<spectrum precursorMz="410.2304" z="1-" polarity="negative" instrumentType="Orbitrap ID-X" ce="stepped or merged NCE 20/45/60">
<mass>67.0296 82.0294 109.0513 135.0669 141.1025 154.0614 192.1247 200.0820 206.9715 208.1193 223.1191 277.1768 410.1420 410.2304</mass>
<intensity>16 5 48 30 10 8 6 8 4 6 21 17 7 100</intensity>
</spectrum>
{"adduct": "[M-H]-", "candidate_formulas": "C21H29N7O2 (-1.5 ppm), C23H38ClNOS (+3.4 ppm), C29H30FN (+3.5 ppm), C19H42NO2PS2 (-4.3 ppm); 31 CHNOPSFCl formulas within 5 ppm", "formula": "C21H29N7O2", "precursor_ion": "C21H28N7O2-", "fragments": "277.1768 C13H21N6O-, 141.1025 C7H13N2O-, 135.0669 C6H7N4-, 109.0513 C4H5N4-, 67.0296 C3H3N2-", "smiles": "C(NC(=O)c1cnc(N2CCN(CC(=O)NC(C)C)CC2)nc1N)c1ccccc1", "name": "4-AMINO-N-BENZYL-2-(4-{[(PROPAN-2-YL)CARBAMOYL]METHYL}PIPERAZIN-1-YL)PYRIMIDINE-5-CARBOXAMIDE"}
